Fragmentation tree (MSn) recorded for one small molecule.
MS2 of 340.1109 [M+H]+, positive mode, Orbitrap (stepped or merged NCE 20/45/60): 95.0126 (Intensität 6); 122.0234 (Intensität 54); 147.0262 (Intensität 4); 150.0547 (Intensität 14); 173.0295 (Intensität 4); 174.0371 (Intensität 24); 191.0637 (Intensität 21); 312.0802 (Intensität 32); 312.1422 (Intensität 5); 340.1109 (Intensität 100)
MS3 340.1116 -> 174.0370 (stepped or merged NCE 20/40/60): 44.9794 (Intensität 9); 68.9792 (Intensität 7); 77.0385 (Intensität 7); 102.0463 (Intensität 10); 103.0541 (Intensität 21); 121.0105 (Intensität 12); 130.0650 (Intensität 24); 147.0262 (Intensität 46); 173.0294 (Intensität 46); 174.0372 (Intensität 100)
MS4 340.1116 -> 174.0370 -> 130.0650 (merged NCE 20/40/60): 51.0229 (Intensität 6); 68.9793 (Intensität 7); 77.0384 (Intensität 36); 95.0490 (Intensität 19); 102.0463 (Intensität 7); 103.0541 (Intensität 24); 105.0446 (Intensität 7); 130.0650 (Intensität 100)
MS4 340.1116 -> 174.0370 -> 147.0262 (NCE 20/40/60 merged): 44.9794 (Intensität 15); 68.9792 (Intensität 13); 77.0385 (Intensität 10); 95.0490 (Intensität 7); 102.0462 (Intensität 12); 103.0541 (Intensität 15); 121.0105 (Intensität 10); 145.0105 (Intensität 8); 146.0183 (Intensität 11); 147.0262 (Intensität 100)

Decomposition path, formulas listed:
C18H18N3O2S+ -(C8H10N2O2)-> C10H8NS+ -(CS)-> C9H8N+
C18H18N3O2S+ -(C8H10N2O2)-> C10H8NS+ -(CHN)-> C9H7S+
FORMULA	C18H17N3O2S
SMILES	CCOc1ccc(C(=O)NCc2cncc(-c3cccs3)c2)cn1
